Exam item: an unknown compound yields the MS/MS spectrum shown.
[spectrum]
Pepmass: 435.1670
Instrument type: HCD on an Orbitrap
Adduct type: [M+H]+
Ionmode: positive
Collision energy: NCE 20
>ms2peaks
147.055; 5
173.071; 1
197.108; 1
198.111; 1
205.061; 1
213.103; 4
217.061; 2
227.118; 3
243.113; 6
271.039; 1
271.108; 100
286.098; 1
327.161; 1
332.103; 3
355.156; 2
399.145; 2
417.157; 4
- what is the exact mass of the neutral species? 434.1590
- Elemental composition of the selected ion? C23H23N4O5+
- Key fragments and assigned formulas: 271.108 C15H15N2O3+; 243.113 C14H15N2O2+; 147.055 C8H7N2O+
- Annotation, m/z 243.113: C14H15N2O2+
- Precursor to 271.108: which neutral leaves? C8H8N2O2
- Elemental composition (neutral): C23H22N4O5
- Number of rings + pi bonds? 15
- Class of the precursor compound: Benzodiazines
- Functional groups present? carboxylic acid, lactam, alcohol, secondary amine, benzene ring, pyrimidine
- Connectivity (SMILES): CC1(C)NC2N(C1=O)c1ccccc1C2(O)CC(C(=O)O)n1cnc2ccccc2c1=O
- Common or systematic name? Tryptoquivaline Q
